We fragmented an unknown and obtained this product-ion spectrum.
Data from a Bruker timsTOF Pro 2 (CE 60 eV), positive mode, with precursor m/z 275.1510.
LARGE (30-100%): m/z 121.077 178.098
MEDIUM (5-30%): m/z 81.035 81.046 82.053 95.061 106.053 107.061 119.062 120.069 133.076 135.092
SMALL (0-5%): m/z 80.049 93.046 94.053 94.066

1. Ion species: [M+H]+
2. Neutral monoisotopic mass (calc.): 274.1430
3. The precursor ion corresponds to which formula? C14H19N4O2+
4. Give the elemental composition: C14H18N4O2
5. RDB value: 8
6. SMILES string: O=C(NCc1ccoc1)NCC1CCn2ccnc2C1
